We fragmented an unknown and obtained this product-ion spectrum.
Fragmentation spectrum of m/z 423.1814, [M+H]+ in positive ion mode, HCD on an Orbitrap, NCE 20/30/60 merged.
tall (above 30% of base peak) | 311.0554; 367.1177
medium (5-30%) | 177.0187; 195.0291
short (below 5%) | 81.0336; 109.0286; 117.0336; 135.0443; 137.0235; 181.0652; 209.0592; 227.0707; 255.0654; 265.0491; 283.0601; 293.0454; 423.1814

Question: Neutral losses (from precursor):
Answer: C4H8 (butene) to 367.1177
Question: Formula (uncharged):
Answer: C25H26O6
Question: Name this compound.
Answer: 6,8-Diprenylorobol
Question: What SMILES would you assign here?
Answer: CC(C)=CCc1c(O)c(CC=C(C)C)c2occ(-c3ccc(O)c(O)c3)c(=O)c2c1O
